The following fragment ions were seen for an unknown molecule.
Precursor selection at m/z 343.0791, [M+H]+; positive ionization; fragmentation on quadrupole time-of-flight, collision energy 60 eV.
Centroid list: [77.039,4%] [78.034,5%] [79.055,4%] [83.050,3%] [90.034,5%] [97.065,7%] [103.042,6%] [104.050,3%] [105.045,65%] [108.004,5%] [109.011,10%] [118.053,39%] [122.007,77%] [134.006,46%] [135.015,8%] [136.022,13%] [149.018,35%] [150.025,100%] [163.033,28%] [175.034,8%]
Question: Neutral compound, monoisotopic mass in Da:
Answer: 342.0708
Question: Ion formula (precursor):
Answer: C14H19N2O4S2+
Question: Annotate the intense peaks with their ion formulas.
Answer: 150.025 C7H6N2S+, 149.018 C7H5N2S+, 136.022 C7H6NS+, 135.015 C7H5NS+, 134.006 C7H4NS+, 97.065 C6H9O+, 79.055 C6H7+, 77.039 C6H5+
Question: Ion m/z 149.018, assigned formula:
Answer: C7H5N2S+
Question: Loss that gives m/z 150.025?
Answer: C7H13O4S
Question: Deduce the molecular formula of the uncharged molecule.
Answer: C14H18N2O4S2
Question: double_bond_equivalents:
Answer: 7
Question: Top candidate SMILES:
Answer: COC(CS(=O)(=O)Nc1nsc2ccccc12)C1CCOC1
